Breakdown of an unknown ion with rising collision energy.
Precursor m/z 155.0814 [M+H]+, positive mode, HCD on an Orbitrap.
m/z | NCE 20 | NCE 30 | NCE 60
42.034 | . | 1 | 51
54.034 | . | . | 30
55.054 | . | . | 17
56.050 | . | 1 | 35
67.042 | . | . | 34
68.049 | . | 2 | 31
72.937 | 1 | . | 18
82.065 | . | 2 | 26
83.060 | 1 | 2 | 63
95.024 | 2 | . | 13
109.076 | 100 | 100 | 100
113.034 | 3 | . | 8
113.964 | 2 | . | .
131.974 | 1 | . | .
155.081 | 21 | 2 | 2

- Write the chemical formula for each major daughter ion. 109.076 C6H9N2+; 95.024 C4H3N2O+; 83.060 C4H7N2+
- Neutral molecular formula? C7H10N2O2
- Any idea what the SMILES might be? CC(C(=O)O)n1cc(C)cn1
